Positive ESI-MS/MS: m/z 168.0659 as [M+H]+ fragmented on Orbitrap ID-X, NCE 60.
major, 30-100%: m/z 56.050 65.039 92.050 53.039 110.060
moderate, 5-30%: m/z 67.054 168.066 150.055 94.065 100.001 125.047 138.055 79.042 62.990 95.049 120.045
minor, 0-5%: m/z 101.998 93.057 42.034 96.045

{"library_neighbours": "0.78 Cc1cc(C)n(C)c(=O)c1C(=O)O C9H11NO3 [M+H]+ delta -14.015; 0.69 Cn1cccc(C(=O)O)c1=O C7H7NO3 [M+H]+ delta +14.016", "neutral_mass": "167.0582", "candidate_formulas": "C8H9NO3 (+2.3 ppm), C6H11F2NS (+3.6 ppm), C5H10FNO4 (-4.6 ppm)", "formula": "C8H9NO3", "fragments": "150.055 C8H8NO2+, 125.047 C6H7NO2+, 110.060 C6H8NO+, 94.065 C6H8N+, 92.050 C6H6N+", "neutral_losses": "H2O (water) to 150.055", "smiles": "Cc1ccc(C(=O)O)c(=O)n1C"}
